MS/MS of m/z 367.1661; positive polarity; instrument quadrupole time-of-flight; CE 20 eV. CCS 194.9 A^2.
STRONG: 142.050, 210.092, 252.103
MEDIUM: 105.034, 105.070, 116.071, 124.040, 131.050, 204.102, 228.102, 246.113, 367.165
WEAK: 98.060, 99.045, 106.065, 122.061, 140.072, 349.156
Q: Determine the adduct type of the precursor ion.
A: [M+H]+
Q: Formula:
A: C21H22N2O4
Q: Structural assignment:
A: O=C(CC(NC(=O)c1ccccc1)c1ccccc1)NCC1(C(=O)O)CC1
